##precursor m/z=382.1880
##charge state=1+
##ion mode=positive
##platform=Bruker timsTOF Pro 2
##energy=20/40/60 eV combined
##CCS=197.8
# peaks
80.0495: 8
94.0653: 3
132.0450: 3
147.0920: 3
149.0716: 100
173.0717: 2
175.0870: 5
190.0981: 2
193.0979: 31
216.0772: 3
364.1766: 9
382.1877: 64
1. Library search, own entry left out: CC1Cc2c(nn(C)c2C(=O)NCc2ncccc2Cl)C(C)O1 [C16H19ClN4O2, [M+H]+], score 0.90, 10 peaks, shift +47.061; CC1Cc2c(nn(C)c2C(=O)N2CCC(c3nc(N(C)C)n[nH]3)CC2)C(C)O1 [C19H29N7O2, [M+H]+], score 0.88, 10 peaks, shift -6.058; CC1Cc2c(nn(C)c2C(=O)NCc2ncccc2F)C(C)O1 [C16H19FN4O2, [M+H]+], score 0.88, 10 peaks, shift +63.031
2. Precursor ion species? [M+H]+
3. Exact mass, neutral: 381.1801
4. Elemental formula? C20H23N5O3
5. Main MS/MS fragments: 364.1766 C20H22N5O2+, 216.0772 C11H10N3O2+, 193.0979 C10H13N2O2+, 175.0870 C10H11N2O+, 149.0716 C8H9N2O+
6. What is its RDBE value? 12
7. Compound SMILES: c12c(nn(C)c1C(=O)NCc1nc3ccccc3c(=O)n1C)C(C)OC(C)C2
